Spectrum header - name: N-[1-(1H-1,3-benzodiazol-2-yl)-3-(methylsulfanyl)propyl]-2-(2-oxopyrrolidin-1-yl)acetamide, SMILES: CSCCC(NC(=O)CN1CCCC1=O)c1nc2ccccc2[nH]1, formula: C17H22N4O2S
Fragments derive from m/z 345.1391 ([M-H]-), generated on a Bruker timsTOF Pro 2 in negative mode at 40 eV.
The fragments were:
BEGIN PEAKS
345.1390 / 0.03 [C17H21N4O2S-]
297.1359 / 0.07 [C16H17N4O2-]
220.0914 / 1.00 [C11H14N3S-]
203.0653 / 0.09 [C11H11N2S-]
172.0872 / 0.21 [C10H10N3-]
172.0511 / 0.03 [C9H6N3O-]
157.0773 / 0.05 [C10H9N2-]
156.0681 / 0.18
155.0621 / 0.06 [C10H7N2-]
144.0568 / 0.05 [C8H6N3-]
141.0665 / 0.18 [C6H9N2O2-]
117.0457 / 0.26 [C7H5N2-]
END PEAKS
Collision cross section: 196.4
